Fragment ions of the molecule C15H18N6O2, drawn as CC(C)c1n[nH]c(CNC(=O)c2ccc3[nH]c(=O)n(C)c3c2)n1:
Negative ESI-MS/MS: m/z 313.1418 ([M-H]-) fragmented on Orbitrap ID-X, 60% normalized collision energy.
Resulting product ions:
mz|Height
41.014|0.060
41.998|0.578
110.072|0.059
123.080|0.043
132.032|0.252
139.098|0.522
146.048|0.029
147.056|1.000
157.027|0.063
172.051|0.293
175.038|0.217
190.062|0.743
